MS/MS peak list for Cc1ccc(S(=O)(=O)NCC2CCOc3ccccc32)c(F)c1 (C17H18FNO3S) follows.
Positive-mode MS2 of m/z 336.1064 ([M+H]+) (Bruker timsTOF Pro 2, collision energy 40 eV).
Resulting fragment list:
strong (>30%): 274.1355
medium (5-30%): 69.0333 [C4H5O+] 159.0072 289.0810 306.0709 [C16H15FO3S+]
Ion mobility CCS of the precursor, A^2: 180.9
